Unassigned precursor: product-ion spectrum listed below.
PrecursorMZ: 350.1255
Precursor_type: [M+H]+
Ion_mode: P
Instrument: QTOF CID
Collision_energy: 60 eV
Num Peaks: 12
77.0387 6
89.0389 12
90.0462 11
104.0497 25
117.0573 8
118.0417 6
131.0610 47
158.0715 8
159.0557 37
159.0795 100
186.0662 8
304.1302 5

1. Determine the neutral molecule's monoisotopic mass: 349.1175
2. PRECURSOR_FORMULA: C18H16N5O3+
3. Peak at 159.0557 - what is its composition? C9H7N2O+
4. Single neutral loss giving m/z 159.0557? C9H9N3O2
5. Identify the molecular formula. C18H15N5O3
6. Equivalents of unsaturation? 14
7. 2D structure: Cc1cc(C(=O)N2CCc3cc([N+](=O)[O-])ccc32)ccc1-n1cncn1
